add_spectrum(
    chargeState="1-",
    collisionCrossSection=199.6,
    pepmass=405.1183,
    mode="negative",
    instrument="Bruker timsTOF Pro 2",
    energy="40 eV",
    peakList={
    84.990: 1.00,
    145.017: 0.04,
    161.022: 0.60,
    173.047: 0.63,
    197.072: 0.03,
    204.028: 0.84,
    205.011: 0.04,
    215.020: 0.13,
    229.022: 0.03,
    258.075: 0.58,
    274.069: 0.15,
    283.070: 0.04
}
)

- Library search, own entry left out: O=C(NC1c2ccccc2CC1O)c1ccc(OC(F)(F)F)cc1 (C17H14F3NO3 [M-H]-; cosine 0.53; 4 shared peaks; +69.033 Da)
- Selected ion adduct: [M-H]-
- So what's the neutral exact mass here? 406.1253
- What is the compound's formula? C19H17F3N4O3
- MS2 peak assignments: 204.028 C8H5F3NO2-, 173.047 C8H5N4O-, 84.990 CF3O-
- Structure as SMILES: CC(C)C(NC(=O)c1ccc(OC(F)(F)F)cc1)c1nc(-c2ccncc2)no1
